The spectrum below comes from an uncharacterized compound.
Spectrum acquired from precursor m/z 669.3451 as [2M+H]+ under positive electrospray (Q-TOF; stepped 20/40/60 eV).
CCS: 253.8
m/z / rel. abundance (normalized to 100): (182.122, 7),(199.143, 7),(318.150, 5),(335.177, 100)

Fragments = 335.177 C18H24FN2O3+; 318.150 C18H21FNO3+; 199.143 C10H19N2O2+
Formula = C18H23FN2O3
Rdbe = 8
Groups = amide; benzene ring; piperidine; aryl fluoride
Smiles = NC(=O)C1CCOC1C1CCN(C(=O)Cc2ccccc2F)CC1
